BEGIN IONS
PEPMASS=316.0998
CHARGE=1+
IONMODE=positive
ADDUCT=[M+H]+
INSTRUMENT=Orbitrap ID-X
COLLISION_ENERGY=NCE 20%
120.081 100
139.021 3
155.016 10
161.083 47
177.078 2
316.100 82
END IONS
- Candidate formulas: C17H17NO3S (-1.2 ppm), C8H19FN5O3PS (-1.6 ppm), C9H19ClFN5O2S (-2.2 ppm), C7H13ClF3N9 (-3.0 ppm), C17H15ClFN3 (-4.2 ppm); 25 CHNOPSFCl formulas within 5 ppm
- what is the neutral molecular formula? C17H17NO3S
- Can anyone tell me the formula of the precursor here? C17H18NO3S+
- Annotate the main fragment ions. 161.083 C10H11NO+, 155.016 C7H7O2S+, 120.081 C8H10N+
- Which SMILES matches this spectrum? c1cc(C)ccc1S(=O)(=O)CC(=O)N1CCc2ccccc21
- Which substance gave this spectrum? 1-(2,3-dihydro-1H-indol-1-yl)-2-[(4-methylphenyl)sulfonyl]ethanone
